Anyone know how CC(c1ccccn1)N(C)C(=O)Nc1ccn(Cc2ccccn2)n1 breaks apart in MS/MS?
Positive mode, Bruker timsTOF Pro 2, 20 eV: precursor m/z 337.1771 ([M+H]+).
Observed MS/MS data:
106.066 4
137.108 89
164.092 2
175.098 2
201.078 100
202.063 3
202.075 9
